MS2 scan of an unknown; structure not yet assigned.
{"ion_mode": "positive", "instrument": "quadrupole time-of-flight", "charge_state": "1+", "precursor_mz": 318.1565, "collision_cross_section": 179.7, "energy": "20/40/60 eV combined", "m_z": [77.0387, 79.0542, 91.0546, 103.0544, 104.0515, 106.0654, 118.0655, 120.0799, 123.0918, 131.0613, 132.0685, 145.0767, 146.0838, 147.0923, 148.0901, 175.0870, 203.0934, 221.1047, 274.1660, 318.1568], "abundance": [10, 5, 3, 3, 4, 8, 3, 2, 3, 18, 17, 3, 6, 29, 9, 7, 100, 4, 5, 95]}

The [M+H]+ assignment implies a neutral mass of 318.1565 - 1.0073 = 317.1492 Da.
Searched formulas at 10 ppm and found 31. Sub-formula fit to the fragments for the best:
C15H19N5O3 +1.4 ppm, 94%
C9H20N9O2P +4.6 ppm, 94%
C13H16FN9 -6.5 ppm, 90%
C15H19F4N3 -7.2 ppm, 90%
Candidate C15H19N5O3 preferred (+1.4 ppm, RDBE 9); candidates such as C9H20N9O2P achieve the same coverage only with more heteroatom kinds.
The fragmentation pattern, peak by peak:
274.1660 C14H20N5O+, loss of carbon dioxide (CO2)
203.0934 C10H11N4O+, loss of C5H9NO2
Fragments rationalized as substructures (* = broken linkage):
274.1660 *C1CCCN1C(=O)c1cc(-c2c(C)nn(C)c2C)n[nH]1
203.0934 *C(=O)c1cc(-c2c(C)nn(C)c2C)n[nH]1
What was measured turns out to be Cc1nn(C)c(C)c1-c1cc(C(=O)N2CCCC2C(=O)O)[nH]n1, i.e. C15H19N5O3.
